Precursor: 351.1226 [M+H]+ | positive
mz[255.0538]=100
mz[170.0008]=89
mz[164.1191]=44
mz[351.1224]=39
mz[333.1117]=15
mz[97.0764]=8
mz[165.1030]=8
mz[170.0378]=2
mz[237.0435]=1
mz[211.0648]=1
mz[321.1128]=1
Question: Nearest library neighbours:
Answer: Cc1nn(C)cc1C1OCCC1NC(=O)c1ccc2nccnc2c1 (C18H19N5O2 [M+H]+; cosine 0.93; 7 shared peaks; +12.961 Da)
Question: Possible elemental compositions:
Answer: C12H20F2N6S2 (-1.6 ppm), C16H19ClN4O3 (+2.2 ppm), C12H17F3N6OS (+4.7 ppm), C11H19ClF4N4O2 (+5.9 ppm), C13H18F3N4O2P (+9.6 ppm); 101 CHNOPSFCl formulas within 10 ppm
Question: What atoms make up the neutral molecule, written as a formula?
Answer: C16H19ClN4O3
Question: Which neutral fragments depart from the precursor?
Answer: H2O (water) to 333.1117
Question: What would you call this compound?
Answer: 5-chloro-N-[(2R,3S)-2-(1,5-dimethyl-1H-pyrazol-4-yl)oxolan-3-yl]-6-methoxypyridine-3-carboxamide
Question: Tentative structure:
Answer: COc1ncc(C(=O)NC2CCOC2c2cnn(C)c2C)cc1Cl
Question: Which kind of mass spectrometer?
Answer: Bruker timsTOF Pro 2
Question: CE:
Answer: 20 eV
Question: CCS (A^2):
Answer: 188.8
